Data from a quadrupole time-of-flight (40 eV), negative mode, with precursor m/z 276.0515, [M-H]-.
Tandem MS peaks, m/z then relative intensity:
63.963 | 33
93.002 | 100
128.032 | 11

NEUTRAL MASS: 277.0584
CANDIDATE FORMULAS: C11H13F2NO3S (+1.3 ppm), C8H14F3NO4S (-2.8 ppm), C14H12FNO2S (+5.4 ppm), C9H10F3N5S (-7.7 ppm); 34 CHNOPSFCl formulas within 10 ppm
FORMULA: C11H13F2NO3S
FRAGMENTS: 128.032 C6H4F2N-; 93.002 C2H5O2S-; 63.963 O2S-
SMILES: CCS(=O)(=O)C(C)C(=O)Nc1ccc(F)c(F)c1
